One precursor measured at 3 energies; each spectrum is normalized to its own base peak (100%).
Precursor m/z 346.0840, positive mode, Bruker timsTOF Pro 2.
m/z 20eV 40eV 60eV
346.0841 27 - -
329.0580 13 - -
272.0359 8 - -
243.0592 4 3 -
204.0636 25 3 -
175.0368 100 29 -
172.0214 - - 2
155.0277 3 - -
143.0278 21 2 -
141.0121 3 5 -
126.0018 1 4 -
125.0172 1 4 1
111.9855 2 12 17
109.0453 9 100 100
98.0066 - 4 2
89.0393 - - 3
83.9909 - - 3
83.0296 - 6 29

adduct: [M+H]+
formula: C14H14F3N3O2S
smiles: CN(Cc1ccccc1OC(F)(F)F)C(=O)c1csc(CN)n1
name: 2-(aminomethyl)-N-methyl-N-{[2-(trifluoromethoxy)phenyl]methyl}-1,3-thiazole-4-carboxamide
